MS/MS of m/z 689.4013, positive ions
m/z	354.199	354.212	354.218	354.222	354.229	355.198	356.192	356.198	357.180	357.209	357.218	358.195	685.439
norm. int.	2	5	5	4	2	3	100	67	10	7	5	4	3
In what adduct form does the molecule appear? [2M+Na]+
Molecular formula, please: C18H27N3O3
Which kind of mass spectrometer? Bruker timsTOF Pro 2
CE: 20 eV
Collision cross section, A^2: 261.7
